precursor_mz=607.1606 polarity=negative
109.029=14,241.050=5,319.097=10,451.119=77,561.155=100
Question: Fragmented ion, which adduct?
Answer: [M+HCOO]-
Question: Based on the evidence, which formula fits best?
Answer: C34H26O8
Question: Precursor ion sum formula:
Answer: C35H27O10-
Question: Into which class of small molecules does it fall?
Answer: Phenylpropanoids and polyketides / 2-arylbenzofuran flavonoids
Question: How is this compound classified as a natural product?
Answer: Shikimates and Phenylpropanoids / Isoflavonoids / 2-arylbenzofurans
Question: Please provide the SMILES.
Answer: C12C=C(C)CC3c4ccc(O)cc4OC(c4ccc(O)cc4O)(Oc4cc(-c5cc6ccc(O)cc6o5)cc(O)c41)C23
Question: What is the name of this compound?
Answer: Albanol A
Question: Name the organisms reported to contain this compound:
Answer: Morus alba, Morus lhou, Sorocea bonplandii, Sorocea hilarii and 4 more
Question: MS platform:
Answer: Orbitrap ID-X
Question: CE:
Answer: NCE 20
